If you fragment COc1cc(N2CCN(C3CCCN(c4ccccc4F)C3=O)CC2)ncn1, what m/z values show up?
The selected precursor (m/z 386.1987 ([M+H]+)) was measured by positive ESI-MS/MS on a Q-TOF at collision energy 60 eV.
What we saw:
{"peak_list": [[96.045, 10, "C5H6NO+"], [109.041, 7], [109.077, 41], [111.056, 100, "C5H7N2O+"], [122.040, 46, "C7H5FN+"], [124.054, 10, "C7H7FN+"], [136.053, 9], [137.071, 52, "C7H9N2O+"], [138.067, 7, "C6H8N3O+"], [150.068, 7], [152.082, 39, "C7H10N3O+"], [162.072, 8, "C10H9FN+"], [164.087, 100, "C10H11FN+"], [174.072, 5, "C11H9FN+"], [178.098, 51], [179.095, 12]]}
